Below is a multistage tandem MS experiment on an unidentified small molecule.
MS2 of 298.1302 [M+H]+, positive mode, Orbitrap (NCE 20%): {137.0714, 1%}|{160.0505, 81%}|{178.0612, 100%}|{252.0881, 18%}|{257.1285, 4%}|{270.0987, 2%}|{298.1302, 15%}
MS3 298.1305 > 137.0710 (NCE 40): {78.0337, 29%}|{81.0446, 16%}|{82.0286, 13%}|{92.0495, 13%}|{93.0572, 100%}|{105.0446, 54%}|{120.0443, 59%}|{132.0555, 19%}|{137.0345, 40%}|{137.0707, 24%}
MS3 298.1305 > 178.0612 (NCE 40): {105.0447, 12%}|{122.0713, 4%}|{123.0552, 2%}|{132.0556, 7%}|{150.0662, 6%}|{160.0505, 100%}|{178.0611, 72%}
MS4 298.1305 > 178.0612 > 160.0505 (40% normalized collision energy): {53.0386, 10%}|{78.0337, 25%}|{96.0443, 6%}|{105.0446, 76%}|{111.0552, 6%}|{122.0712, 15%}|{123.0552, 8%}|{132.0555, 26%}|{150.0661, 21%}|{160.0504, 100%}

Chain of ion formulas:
C15H16N5O2+ -(C8H7N3O)-> C7H9N2O+
{"formula": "C15H15N5O2", "smiles": "CCOc1ncccc1NC(=O)c1cnn2ccc(C)nc12"}
